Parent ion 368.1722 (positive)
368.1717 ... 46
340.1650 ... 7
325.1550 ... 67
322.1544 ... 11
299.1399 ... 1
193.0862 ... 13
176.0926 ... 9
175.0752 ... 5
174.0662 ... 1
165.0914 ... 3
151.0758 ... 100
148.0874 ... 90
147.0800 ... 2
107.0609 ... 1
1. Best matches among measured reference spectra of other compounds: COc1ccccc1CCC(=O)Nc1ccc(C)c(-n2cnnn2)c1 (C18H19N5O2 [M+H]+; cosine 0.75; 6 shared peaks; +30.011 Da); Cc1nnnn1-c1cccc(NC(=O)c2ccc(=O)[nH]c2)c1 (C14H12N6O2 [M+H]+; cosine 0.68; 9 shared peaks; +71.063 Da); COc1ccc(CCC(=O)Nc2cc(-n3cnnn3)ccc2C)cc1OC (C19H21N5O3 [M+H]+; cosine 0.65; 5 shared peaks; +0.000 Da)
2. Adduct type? [M+H]+
3. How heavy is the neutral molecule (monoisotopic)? 367.1644
4. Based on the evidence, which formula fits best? C19H21N5O3
5. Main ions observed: 193.0862 C11H13O3+, 176.0926 C8H10N5+, 175.0752 C11H11O2+, 165.0914 C10H13O2+, 151.0758 C9H11O2+
6. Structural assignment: C(Cc1ccc(OC)c(OC)c1)C(=O)Nc1cccc(-n2nnnc2C)c1
7. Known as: 3-(3,4-dimethoxyphenyl)-N-[3-(5-methyl-1H-1,2,3,4-tetrazol-1-yl)phenyl]propanamide
8. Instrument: Bruker timsTOF Pro 2
9. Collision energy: 20 eV
10. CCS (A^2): 177.7
